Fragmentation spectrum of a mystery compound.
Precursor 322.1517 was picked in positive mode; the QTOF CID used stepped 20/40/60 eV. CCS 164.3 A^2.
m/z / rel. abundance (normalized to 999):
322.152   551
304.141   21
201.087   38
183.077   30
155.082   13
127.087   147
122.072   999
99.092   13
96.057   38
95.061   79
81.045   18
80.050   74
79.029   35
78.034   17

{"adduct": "[M+H]+", "formula": "C14H19N5O4", "groups": "ester, lactam, aniline nitrogen, piperazine, pyrimidine", "smiles": "CCN1CCN(CC(=O)OCCNc2ncccn2)C(=O)C1=O"}
